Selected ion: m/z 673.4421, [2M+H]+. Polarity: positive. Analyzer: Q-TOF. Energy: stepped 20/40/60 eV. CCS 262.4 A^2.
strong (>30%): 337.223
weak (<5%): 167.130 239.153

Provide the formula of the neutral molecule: C17H28N4O3. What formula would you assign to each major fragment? 337.223 C17H29N4O3+. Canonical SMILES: CC(OCC1CCCCO1)C(=O)N1CCn2c(nnc2C(C)C)C1.
